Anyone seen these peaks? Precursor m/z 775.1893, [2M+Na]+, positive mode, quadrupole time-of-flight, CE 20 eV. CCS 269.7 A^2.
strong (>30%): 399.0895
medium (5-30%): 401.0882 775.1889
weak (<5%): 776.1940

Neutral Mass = 376.0994
Formula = C20H16N4O2S
